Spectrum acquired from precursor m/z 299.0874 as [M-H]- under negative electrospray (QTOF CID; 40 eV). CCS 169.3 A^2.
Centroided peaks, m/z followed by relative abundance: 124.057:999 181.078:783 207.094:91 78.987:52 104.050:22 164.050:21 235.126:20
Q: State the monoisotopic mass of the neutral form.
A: 300.0944
Q: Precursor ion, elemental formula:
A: C13H16FN2O3S-
Q: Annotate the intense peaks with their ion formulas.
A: 207.094 C11H12FN2O-, 181.078 C9H10FN2O-, 124.057 C7H7FN-, 78.987 CH3O2S-
Q: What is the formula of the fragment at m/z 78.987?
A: CH3O2S-
Q: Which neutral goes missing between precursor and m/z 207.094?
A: C2H4O2S
Q: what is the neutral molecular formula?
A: C13H17FN2O3S
Q: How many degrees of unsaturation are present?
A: 6
Q: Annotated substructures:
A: amide; tertiary amine; benzene ring; aryl fluoride
Q: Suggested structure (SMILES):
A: Cc1ccc(NC(=O)CN2CCS(=O)(=O)CC2)cc1F
